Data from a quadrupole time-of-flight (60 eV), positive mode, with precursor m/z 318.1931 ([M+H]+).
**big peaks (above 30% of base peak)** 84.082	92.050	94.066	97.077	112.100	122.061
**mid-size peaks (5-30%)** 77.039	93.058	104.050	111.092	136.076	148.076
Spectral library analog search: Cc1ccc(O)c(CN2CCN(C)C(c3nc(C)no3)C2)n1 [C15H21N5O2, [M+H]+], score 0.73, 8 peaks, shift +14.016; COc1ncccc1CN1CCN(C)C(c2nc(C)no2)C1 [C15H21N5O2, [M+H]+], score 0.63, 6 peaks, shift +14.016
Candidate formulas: C11H26F3N5S (-0.9 ppm), C8H25ClFN9O (+1.1 ppm), C16H23N5O2 (+2.0 ppm), C16H31NOS2 (+3.5 ppm), C11H21F2N9 (-9.4 ppm); 15 CHNOPSFCl formulas within 10 ppm
Which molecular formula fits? C16H23N5O2
RDBE: 8
Can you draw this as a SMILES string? COc1cc(CN2CCN(C(C)c3nc(C)no3)CC2)ccn1
